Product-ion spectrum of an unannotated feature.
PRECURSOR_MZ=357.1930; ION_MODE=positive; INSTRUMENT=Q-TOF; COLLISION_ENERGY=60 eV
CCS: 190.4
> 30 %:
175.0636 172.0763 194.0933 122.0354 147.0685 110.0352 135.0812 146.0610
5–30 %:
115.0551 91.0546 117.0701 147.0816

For [M+H]+ the neutral molecule weighs 357.1930 - 1.0073 = 356.1857.
At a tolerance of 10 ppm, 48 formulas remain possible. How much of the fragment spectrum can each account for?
C12H24N10OS +0.6 ppm, 100%
C19H24N4O3 +2.5 ppm, 100%
C13H25N8O2P +5.4 ppm, 100%
Equal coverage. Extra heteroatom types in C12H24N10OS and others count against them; C19H24N4O3 stands (+2.5 ppm, RDBE 10).
MS2 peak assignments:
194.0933 C9H12N3O2+, loss of C10H13NO
175.0636 C8H7N4O+, loss of C11H18O2
172.0763 C11H10NO+, loss of C8H15N3O2
147.0685 C7H7N4+, loss of C12H18O3
135.0812 C9H11O+, loss of C10H14N4O2
122.0354 C5H4N3O+, loss of C14H21NO2
110.0352 C4H4N3O+, loss of C15H21NO2
Bond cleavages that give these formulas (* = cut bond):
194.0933 *C(=O)Nc1ccnn1CC1CCOC1
122.0354 *Cn1nccc1NC(*)=O
110.0352 *C(=O)Nc1ccnn1*
Match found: C19H24N4O3 / COc1ccc2c(c1)CN(C(=O)Nc1ccnn1CC1CCOC1)CC2
